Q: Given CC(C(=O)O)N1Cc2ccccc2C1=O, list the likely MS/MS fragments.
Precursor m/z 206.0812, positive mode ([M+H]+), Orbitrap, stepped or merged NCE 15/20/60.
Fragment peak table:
160.0753 100
91.0539 34
132.0443 19
206.0808 14
119.0490 9
104.0492 6
109.0646 5
89.0383 2
65.0383 2
134.0599 2
188.0703 2
